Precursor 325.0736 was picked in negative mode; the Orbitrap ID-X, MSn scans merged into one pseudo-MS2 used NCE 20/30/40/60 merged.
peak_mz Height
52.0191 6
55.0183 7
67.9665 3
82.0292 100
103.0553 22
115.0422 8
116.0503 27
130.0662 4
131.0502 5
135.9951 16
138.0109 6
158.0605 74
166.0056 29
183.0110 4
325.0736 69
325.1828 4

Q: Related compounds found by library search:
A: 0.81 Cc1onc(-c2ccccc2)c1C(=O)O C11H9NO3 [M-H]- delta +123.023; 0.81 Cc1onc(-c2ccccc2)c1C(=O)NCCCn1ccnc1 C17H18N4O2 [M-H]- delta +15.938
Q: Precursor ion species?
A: [M-H]-
Q: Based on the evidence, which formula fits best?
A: C18H15ClN2O2
Q: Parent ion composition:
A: C18H14ClN2O2-
Q: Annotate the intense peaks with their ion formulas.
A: 166.0056 C8H5ClNO-; 158.0605 C10H8NO-; 116.0503 C8H6N-; 115.0422 C8H5N-; 82.0292 C4H4NO-
Q: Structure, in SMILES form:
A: Cc1onc(-c2ccccc2)c1C(=O)NCc1ccc(Cl)cc1
Q: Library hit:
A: N-(4-chlorobenzyl)-5-methyl-3-phenyl-4-isoxazolecarboxamide
